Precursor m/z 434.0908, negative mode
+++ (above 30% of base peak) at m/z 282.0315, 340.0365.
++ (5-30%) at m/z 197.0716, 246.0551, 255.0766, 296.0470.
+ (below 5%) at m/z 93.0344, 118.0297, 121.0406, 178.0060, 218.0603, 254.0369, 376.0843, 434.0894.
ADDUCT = [M-H]-
NEUTRAL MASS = 435.0986
FORMULA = C23H18ClN3O4
FRAGMENTS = 255.0766 C14H11N2O3-, 246.0551 C16H8NO2-, 197.0716 C12H9N2O-, 178.0060 C9H5ClNO-
RDBE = 16
SMILES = O=C(O)COc1ccccc1C(Nc1ccccn1)c1cc(Cl)c2cccnc2c1O
NAME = Mcl1-IN-1
INSTRUMENT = Orbitrap ID-X, MSn scans merged into one pseudo-MS2
COLLISION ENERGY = stepped or merged NCE 15/20/40/60
